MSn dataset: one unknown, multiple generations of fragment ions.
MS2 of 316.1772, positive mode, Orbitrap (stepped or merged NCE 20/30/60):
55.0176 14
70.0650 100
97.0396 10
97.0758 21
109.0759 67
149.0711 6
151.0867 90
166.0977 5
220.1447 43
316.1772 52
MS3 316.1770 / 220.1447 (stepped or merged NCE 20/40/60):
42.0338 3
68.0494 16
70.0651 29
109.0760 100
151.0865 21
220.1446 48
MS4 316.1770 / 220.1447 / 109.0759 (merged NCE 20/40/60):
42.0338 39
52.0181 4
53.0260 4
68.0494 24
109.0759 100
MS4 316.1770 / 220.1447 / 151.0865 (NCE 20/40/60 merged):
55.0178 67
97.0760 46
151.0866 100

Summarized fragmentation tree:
C16H22N5O2+, minus C4H4N2O gives C12H18N3O+, minus C6H9NO gives C6H9N2+
C16H22N5O2+, minus C4H4N2O gives C12H18N3O+, minus C4H7N gives C8H11N2O+
Which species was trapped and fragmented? [M+H]+. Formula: C16H21N5O2. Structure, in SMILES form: Cc1n[nH]c(C)c1CCC(=O)N1CCC(Oc2cccnn2)C1.
